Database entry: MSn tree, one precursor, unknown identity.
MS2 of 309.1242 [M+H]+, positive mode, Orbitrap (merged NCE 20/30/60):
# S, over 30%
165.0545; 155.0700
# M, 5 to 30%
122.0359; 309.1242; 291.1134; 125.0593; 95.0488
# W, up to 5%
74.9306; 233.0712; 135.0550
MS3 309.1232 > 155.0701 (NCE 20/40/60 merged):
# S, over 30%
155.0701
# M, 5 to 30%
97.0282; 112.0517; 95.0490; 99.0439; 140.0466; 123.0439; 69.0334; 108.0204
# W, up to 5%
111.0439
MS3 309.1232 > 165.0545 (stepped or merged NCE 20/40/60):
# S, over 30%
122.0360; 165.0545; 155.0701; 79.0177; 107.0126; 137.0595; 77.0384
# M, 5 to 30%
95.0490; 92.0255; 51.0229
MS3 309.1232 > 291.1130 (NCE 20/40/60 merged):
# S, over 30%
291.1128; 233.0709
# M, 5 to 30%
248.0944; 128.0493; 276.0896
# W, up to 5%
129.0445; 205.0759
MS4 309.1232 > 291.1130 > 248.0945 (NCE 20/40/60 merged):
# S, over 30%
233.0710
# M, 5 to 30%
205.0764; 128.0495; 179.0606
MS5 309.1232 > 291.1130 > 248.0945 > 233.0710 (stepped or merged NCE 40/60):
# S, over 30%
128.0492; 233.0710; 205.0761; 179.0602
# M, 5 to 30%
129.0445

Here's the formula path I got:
C18H17N2O3+ -(C9H8N2)-> C9H9O3+
C18H17N2O3+ -(H2O)-> C18H15N2O2+ -(C2H3O)-> C16H12N2O+ -(CH3)-> C15H9N2O+
formula: C18H16N2O3
smiles: COc1cc(OC)cc(C(=O)Nc2cccc3cccnc23)c1
